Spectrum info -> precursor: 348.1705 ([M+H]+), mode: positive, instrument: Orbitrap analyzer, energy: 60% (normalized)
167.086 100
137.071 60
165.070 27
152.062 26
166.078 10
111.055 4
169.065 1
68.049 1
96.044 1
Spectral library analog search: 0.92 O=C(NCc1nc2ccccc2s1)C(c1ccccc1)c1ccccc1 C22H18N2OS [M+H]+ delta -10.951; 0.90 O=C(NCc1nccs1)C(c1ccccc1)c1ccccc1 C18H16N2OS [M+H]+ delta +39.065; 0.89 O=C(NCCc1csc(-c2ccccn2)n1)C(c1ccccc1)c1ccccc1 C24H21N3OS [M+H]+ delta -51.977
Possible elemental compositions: C21H21N3O2 (-0.4 ppm), C18H25ClF3N (+1.3 ppm), C14H26F4NO2P (-1.5 ppm), C10H23F2N5O6 (+4.6 ppm); 23 CHNOPSFCl formulas within 5 ppm
Which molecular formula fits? C21H21N3O2
In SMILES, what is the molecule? Cc1ccc(=O)n(C(C)C(=O)NC(c2ccccc2)c2ccccc2)n1
